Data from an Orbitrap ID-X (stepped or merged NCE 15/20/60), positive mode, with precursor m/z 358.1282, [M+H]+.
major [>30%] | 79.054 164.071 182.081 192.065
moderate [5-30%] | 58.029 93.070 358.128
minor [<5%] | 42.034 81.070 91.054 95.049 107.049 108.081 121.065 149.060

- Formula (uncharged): C19H19NO6
- Note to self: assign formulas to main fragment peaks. 192.065 C10H10NO3+, 182.081 C9H12NO3+, 164.071 C9H10NO2+, 79.054 C6H7+, 58.029 C2H4NO+
- Which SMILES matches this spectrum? COc1ccc(C(=O)COC(=O)CN2C(=O)C3CC=CCC3C2=O)cc1
